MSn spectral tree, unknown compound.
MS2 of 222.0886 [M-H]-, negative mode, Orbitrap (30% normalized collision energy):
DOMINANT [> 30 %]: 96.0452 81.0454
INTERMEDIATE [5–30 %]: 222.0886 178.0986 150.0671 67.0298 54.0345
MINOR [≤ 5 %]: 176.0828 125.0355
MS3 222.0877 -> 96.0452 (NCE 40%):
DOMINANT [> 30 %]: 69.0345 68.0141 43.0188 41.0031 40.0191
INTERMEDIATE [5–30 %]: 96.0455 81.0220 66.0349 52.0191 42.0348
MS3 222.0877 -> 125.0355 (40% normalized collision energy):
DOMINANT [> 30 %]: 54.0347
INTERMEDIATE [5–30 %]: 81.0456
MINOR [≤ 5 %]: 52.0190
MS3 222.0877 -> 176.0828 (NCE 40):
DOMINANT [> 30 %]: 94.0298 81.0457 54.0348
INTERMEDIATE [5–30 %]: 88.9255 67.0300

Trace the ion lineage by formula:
C10H12N3O3- -(C5H6N2O2)-> C5H6NO-
C10H12N3O3- -(CH2O2)-> C9H10N3O-
1. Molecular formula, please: C10H13N3O3
2. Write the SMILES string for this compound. Cn1nccc1C(=O)N1CCCC1C(=O)O
